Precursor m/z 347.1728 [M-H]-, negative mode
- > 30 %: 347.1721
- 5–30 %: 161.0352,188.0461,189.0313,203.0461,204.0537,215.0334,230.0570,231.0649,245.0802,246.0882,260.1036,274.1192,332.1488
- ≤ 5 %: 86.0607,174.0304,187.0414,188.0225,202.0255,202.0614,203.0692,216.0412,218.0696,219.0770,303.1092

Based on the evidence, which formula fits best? C17H24N4O4
Peak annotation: 246.0882 C12H12N3O3-; 189.0313 C9H5N2O3-; 161.0352 C8H5N2O2-
Resolved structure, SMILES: C(C(=O)NCC)N(CC)Cc1nc2cc(OC)c(OC)cc2c(=O)[nH]1
MS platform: Bruker timsTOF Pro 2
CE: stepped 20/40/60 eV
CCS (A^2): 189.4
